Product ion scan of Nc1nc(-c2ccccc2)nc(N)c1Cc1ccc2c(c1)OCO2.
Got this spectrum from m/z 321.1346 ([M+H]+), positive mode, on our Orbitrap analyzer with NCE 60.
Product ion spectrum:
79.0287|7 81.0333|2 95.0488|2 96.0552|45 104.0491|77 121.0757|11 135.0437|39 143.0602|5 171.0553|3 189.0658|5
199.0977|100 321.1350|3
